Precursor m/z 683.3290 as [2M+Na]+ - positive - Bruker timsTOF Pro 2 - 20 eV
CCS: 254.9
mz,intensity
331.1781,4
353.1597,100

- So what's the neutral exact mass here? 330.1692
- Suggest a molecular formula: C17H22N4O3
- Formula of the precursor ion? C34H44N8NaO6+
